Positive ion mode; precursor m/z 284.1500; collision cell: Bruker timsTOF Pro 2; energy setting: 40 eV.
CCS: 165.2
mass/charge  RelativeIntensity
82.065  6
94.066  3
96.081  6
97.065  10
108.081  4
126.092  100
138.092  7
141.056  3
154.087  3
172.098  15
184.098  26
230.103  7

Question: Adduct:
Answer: [M+H]+
Question: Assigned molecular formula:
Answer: C14H21NO5
Question: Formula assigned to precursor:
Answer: C14H22NO5+
Question: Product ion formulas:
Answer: 230.103 C10H16NO5+; 184.098 C9H14NO3+; 172.098 C8H14NO3+; 138.092 C8H12NO+; 126.092 C7H12NO+; 97.065 C6H9O+; 96.081 C6H10N+; 82.065 C5H8N+
Question: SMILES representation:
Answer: C1CC1COCC(=O)N1CC2COCCC2(C(=O)O)C1
